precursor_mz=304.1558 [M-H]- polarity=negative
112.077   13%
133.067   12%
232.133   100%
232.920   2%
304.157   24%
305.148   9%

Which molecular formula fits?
C17H23NO4
Give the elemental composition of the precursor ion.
C17H22NO4-
In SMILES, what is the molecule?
Cc1ccc(C2OCCCC2C(=O)N(C)CCC(=O)O)cc1
Instrument:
Bruker timsTOF Pro 2
Energy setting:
20 eV
CCS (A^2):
184.9
